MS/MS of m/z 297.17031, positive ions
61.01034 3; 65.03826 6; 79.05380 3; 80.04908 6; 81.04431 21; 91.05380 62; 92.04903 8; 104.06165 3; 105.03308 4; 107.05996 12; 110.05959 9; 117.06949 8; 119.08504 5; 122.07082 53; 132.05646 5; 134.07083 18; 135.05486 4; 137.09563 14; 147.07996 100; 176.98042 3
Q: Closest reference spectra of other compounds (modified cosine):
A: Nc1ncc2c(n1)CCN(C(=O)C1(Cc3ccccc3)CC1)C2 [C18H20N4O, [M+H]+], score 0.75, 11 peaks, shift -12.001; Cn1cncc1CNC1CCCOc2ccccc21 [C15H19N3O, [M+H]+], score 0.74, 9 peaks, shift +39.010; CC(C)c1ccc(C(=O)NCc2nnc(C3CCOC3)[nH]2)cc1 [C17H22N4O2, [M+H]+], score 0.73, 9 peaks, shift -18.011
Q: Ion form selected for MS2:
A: [M+H]+
Q: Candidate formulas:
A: C9H24N6O3S (-0.1 ppm), C13H25FO6 (-1.6 ppm), C17H20N4O (-2.3 ppm), C14H26F2O2S (+3.0 ppm), C9H22ClFN8 (-3.3 ppm); 10 CHNOPSFCl formulas within 5 ppm
Q: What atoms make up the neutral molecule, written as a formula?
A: C17H20N4O
Q: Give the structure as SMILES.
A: CC(C)c1ccc(C(=O)N2CCc3nc(N)ncc3C2)cc1
Q: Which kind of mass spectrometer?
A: Orbitrap ID-X
Q: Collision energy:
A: 60% (normalized)
